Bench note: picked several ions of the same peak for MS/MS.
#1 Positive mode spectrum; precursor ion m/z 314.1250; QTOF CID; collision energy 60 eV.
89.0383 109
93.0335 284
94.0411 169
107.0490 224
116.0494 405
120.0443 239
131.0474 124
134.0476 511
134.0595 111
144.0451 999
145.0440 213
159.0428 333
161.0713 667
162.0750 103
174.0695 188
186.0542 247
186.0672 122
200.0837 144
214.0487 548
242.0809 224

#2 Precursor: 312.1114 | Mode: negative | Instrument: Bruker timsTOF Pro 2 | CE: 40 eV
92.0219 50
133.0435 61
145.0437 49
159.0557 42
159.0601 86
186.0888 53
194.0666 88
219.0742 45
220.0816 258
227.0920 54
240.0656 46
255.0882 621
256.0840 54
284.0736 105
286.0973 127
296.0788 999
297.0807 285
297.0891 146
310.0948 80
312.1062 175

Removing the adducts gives 313.1177 from 314.1250 as [M+H]+, 313.1187 from 312.1114 as [M-H]-.
Which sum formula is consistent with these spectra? C15H15N5O3
Which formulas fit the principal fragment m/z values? from the [M+H]+ precursor, 120.0443 C7H6NO+; 116.0494 C8H6N+; 107.0490 C7H7O+; 93.0335 C6H5O+; 89.0383 C7H5+
Structural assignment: Cn1c(=O)c2c(nc3n2CCN3c2cccc(O)c2)n(C)c1=O
